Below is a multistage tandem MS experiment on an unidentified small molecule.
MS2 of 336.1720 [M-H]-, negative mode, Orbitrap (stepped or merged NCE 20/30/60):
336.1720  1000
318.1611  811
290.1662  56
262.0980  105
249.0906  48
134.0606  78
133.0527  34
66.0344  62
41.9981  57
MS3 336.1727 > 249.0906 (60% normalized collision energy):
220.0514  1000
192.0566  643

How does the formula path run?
C20H22N3O2- -(C5H11O)-> C15H11N3O-
- So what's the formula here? C20H23N3O2
- Structure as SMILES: O=C(c1ccc(C2CC2)[nH]c1=O)N1CCCCCC1c1ccncc1
